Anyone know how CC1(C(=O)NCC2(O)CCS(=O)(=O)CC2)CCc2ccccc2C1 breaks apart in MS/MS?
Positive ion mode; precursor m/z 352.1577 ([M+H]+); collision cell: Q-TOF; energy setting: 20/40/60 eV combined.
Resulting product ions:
+++ (>30%): 145.1017
++ (5-30%): 91.0552, 117.0703, 130.0782, 162.0585, 180.0701, 334.1479, 352.1584
Collision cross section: 178.2
